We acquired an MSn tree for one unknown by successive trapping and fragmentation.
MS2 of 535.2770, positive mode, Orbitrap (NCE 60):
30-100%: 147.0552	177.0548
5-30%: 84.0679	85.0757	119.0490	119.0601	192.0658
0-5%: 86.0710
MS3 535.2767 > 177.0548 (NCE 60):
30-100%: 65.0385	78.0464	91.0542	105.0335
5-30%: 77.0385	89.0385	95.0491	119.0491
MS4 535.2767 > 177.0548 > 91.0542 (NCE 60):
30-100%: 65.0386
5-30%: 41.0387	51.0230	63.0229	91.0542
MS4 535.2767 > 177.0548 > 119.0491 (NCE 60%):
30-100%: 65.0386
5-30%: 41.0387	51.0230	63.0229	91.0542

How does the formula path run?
C27H35N8O4+ -(C17H26N8O)-> C10H9O3+ -(C3H2O3)-> C7H7+
C27H35N8O4+ -(C17H26N8O)-> C10H9O3+ -(C2H2O2)-> C8H7O+
- Adduct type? [M+H]+
- Molecular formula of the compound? C27H34N8O4
- Can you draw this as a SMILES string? COC(=O)c1cc(CN2CCN(C(=N)N)CC2)cc(C(=O)N2CCN(C(=O)c3ccc(C(=N)N)cc3)CC2)c1
